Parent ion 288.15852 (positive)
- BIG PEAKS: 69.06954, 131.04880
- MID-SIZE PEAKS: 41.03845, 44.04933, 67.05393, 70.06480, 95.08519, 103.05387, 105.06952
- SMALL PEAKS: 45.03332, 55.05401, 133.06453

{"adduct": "[M+H]+", "formula": "C17H21NO3", "fragments": "131.04880 C9H7O+; 70.06480 C4H8N+; 69.06954 C5H9+; 44.04933 C2H6N+; 41.03845 C3H5+", "smiles": "CC1CC(NC(=O)Cc2coc3ccccc23)CC(C)O1", "instrument": "Orbitrap ID-X", "collision_energy": "NCE 60%"}
